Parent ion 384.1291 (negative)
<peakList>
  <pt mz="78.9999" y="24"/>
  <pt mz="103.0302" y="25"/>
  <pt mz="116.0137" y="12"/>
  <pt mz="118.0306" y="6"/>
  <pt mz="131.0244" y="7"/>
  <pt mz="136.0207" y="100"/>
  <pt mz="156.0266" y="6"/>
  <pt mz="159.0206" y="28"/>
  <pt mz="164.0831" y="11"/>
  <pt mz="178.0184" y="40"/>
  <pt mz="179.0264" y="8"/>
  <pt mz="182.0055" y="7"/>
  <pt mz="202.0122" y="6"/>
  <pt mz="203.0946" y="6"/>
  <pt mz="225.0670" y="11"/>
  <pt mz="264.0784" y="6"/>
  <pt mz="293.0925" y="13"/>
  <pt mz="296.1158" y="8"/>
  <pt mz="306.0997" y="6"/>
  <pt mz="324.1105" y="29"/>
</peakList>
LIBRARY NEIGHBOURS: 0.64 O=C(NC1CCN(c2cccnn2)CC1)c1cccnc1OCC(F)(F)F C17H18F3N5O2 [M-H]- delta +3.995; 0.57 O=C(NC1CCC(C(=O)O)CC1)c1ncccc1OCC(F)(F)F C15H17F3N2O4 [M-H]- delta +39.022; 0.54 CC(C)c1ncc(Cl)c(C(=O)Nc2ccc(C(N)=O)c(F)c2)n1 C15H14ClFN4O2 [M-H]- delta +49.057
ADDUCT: [M-H]-
FORMULA: C16H18F3N5O3
PRECURSOR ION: C16H17F3N5O3-
SMILES: COCc1nc2n(n1)CC(NC(=O)c1cccnc1OCC(F)(F)F)CC2
INSTRUMENT: Bruker timsTOF Pro 2
COLLISION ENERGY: 40 eV
CCS: 200.4
